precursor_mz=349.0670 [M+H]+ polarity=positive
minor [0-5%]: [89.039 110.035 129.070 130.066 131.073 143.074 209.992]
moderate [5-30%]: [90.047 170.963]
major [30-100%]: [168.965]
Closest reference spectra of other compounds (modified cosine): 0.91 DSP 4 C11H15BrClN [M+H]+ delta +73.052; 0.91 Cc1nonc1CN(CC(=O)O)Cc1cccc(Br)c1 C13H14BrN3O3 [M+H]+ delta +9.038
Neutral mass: 348.0586
Proposed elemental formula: C15H17BrN4O
Proposed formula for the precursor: C15H18BrN4O+
Write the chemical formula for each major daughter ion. 168.965 C7H6Br+; 110.035 C4H4N3O+; 90.047 C7H6+
What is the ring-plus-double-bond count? 9
Which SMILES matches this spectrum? c1(Br)cccc(CN(CC2CC2)C(=O)c2n[nH]nc2C)c1
Identity: N-[(3-bromophenyl)methyl]-N-(cyclopropylmethyl)-5-methyl-2H-1,2,3-triazole-4-carboxamide
Which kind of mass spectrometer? Bruker timsTOF Pro 2
Collision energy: 40 eV
Collision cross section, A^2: 172.9
